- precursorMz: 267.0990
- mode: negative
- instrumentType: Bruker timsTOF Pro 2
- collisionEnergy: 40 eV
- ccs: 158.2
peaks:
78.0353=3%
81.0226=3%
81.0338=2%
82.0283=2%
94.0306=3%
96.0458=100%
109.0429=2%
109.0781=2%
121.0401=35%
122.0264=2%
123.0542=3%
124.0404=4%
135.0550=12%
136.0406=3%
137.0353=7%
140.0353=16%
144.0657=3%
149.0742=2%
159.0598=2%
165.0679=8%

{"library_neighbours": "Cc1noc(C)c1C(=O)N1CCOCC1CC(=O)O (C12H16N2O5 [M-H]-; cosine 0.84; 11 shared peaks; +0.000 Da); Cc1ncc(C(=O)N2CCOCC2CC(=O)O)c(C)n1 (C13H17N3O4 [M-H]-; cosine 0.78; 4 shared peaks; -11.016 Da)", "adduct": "[M-H]-", "candidate_formulas": "C12H16N2O5 (+1.3 ppm), C13H20N2S2 (-1.9 ppm), C13H12N6O (-3.7 ppm); 22 CHNOPSFCl formulas within 10 ppm", "formula": "C12H16N2O5", "fragments": "165.0679 C8H9N2O2-; 140.0353 C6H6NO3-; 135.0550 C7H7N2O-; 121.0401 C6H5N2O-; 96.0458 C5H6NO-", "smiles": "Cc1noc(C)c1C(=O)N1CCOC(C)(C(=O)O)C1"}
